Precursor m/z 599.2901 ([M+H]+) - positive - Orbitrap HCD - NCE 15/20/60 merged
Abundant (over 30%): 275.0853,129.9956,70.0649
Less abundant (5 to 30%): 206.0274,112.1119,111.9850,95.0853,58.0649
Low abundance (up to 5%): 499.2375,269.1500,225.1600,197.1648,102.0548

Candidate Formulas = C31H42N4O6S (+0.5 ppm), C32H43FN4O2S2 (+2.8 ppm), C28H39F4N6O2P (+3.3 ppm); 260 CHNOPSFCl formulas within 5 ppm
Formula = C31H42N4O6S
Fragments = 206.0274 C10H8NO2S+; 70.0649 C4H8N+; 58.0649 C3H8N+
Diagnostic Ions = 70.0649 = pyrrolinium (proline/pyrrolidine immonium)
Rdbe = 13
Smiles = CC(C(=O)NC(C(=O)N1CCCC1c1nc(C(=O)c2cccc(O)c2)cs1)C1CCCCC1)N(C)C(=O)OC(C)(C)C
Name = cIAP1 ligand 1
